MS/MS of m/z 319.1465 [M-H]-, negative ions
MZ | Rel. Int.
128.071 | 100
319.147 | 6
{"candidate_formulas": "C17H21FN2O3 (+0.5 ppm), C14H26Cl2N4 (+1.0 ppm), C12H21F5N2O2 (+4.6 ppm), C17H21F5 (-8.0 ppm), C10H24N8S2 (-8.6 ppm); 33 CHNOPSFCl formulas within 10 ppm", "formula": "C17H21FN2O3", "precursor_ion": "C17H20FN2O3-", "smiles": "O=C(O)C1CCCN(C(=O)NC2CC(c3cccc(F)c3)C2)C1", "name": "(3S)-1-{[(1r,3r)-3-(3-fluorophenyl)cyclobutyl]carbamoyl}piperidine-3-carboxylic acid", "instrument": "Bruker timsTOF Pro 2", "collision_energy": "20/40/60 eV combined", "ccs": "178.7"}
